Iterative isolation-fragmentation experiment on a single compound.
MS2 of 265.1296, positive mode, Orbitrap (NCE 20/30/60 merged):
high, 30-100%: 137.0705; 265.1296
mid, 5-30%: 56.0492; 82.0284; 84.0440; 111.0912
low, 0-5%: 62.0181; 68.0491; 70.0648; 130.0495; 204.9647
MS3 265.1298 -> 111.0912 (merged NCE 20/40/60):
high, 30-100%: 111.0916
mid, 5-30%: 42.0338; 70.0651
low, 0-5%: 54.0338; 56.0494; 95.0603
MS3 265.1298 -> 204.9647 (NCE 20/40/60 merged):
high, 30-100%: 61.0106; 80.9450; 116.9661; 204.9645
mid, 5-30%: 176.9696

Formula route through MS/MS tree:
C12H17N4O3+ -(C6H6N2O3)-> C6H11N2+
{"adduct": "[M+H]+", "formula": "C12H16N4O3", "smiles": "Cc1nn(C)c(C)c1C(=O)NC1CCC(=O)NC1=O"}
